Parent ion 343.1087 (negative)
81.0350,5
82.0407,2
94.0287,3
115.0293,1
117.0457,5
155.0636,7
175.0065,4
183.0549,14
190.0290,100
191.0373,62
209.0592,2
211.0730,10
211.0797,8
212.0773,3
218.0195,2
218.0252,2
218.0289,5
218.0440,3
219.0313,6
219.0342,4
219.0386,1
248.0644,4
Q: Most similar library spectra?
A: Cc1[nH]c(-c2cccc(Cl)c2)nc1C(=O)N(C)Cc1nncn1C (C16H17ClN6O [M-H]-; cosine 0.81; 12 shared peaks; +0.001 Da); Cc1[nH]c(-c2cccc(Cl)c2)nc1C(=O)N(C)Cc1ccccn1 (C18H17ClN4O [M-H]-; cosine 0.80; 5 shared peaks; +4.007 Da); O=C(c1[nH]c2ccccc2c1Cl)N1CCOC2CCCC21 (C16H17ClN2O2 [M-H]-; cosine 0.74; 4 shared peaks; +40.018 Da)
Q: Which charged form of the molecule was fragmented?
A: [M-H]-
Q: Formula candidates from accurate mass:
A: C11H14F2N8O3 (+0.8 ppm), C16H17ClN6O (+2.1 ppm), C16H22FO5P (-8.5 ppm), C9H22ClN6O4P (+9.0 ppm), C16H22F2N2S2 (-9.5 ppm); 81 CHNOPSFCl formulas within 10 ppm
Q: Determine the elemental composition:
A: C16H17ClN6O
Q: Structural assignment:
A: Cc1[nH]c(-c2cccc(Cl)c2)nc1C(=O)N(C)Cc1ncnn1C
Q: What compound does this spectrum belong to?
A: 2-(3-chlorophenyl)-N,5-dimethyl-N-[(1-methyl-1H-1,2,4-triazol-5-yl)methyl]-1H-imidazole-4-carboxamide
Q: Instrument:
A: Bruker timsTOF Pro 2
Q: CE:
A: 60 eV
Q: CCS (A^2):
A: 181.3
